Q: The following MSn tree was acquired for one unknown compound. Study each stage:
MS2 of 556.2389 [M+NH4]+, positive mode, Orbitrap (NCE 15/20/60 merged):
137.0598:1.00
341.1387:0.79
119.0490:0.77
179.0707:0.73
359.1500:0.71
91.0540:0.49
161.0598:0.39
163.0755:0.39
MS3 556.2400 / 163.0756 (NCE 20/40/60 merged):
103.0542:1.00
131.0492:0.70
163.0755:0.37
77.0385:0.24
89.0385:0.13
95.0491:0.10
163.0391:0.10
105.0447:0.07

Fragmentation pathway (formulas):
C26H38NO12+, minus C16H27NO10 gives C10H11O2+
Chemical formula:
C26H34O12
Likely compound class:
Organic oxygen compounds > Organooxygen compounds > Carbohydrates and carbohydrate conjugates
Identify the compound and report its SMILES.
COc1ccc(C(OC2OC(CO)C(O)C(O)C2O)C(CO)Oc2ccc(C=CCO)cc2OC)cc1O
